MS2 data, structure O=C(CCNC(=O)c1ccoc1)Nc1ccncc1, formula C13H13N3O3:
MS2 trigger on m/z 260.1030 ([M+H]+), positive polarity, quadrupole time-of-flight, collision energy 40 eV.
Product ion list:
BEGIN PEAKS
Mz 95.0605 Int 100 "C5H7N2+"
Mz 95.0129 Int 46 "C5H3O2+"
Mz 96.0446 Int 13 "C5H6NO+"
Mz 149.0712 Int 6 "C8H9N2O+"
Mz 78.0337 Int 4 "C5H4N+"
Mz 112.0398 Int 2 "C5H6NO2+"
END PEAKS
CCS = 160.1
